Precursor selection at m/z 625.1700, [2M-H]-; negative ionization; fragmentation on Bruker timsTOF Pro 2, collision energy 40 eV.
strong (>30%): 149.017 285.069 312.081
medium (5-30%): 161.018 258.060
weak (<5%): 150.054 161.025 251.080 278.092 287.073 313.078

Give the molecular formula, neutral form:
C16H15N3O2S
Formula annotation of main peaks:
312.081 C16H14N3O2S-; 258.060 C14H12NO2S-; 161.018 C8H5N2S-; 149.017 C7H5N2S-
SMILES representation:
Cc1ccc(C(=O)N2CCc3c(sc(N)c3C#N)C2)cc1O
